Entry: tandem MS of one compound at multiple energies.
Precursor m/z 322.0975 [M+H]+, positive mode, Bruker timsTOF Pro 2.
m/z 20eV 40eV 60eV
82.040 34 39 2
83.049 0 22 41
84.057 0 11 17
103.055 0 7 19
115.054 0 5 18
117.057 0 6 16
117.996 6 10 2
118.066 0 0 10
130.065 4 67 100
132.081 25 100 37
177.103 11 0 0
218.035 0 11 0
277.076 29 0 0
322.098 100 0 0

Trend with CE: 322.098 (C13H16N5O3S+) dominant early, 130.065 (C9H8N+) dominant late.
Product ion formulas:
277.076 C12H13N4O2S+, 177.103 C10H13N2O+, 132.081 C9H10N+, 130.065 C9H8N+, 117.057 C8H7N+, 115.054 C9H7+, 103.055 C8H7+, 84.057 C3H6N3+
Which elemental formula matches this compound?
C13H15N5O3S
Give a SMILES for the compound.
Cn1nncc1S(=O)(=O)N1Cc2ccccc2CC1C(N)=O
What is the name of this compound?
(3S)-2-[(1-methyl-1H-1,2,3-triazol-5-yl)sulfonyl]-1,2,3,4-tetrahydroisoquinoline-3-carboxamide
